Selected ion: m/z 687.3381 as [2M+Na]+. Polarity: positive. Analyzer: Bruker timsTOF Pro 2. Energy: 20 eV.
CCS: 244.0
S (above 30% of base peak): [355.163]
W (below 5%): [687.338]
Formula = C18H24N2O4
Fragments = 355.163 C18H24N2NaO4+
